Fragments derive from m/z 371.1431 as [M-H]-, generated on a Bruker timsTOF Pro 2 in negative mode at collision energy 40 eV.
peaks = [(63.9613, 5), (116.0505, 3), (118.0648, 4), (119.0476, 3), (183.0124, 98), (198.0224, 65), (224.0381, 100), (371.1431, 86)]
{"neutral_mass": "372.1508", "precursor_ion": "C20H23N2O3S-", "formula": "C20H24N2O3S", "smiles": "CC1CC(NS(=O)(=O)c2ccc3c(c2)CCO3)CN1Cc1ccccc1"}
